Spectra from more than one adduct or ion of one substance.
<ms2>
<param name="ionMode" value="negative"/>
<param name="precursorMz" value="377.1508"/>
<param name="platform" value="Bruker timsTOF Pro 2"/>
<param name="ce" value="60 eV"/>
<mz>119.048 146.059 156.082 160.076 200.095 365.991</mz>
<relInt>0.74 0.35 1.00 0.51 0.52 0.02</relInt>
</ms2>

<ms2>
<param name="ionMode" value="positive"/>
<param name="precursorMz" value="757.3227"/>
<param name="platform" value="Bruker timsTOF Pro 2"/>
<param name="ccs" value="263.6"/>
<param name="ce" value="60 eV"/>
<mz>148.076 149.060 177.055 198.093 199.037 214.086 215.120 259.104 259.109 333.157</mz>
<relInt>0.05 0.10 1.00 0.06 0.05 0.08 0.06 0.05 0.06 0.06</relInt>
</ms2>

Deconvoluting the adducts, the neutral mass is 378.1581 from 377.1508 as [M-H]-; 378.1577 from 757.3227 as [2M+H]+.
FORMULA	C22H22N2O4
FRAGMENTS	from the [2M+H]+ precursor, 259.109 C14H15N2O3+, 198.093 C13H12NO+, 177.055 C10H9O3+, 149.060 C9H9O2+, 148.076 C9H10NO+
NAME	2-(2,3-dihydro-1-benzofuran-5-yl)-2-[2-(7-ethyl-1H-indol-3-yl)acetamido]acetic acid
SMILES	CCc1cccc2c(CC(=O)NC(C(=O)O)c3ccc4c(c3)CCO4)c[nH]c12
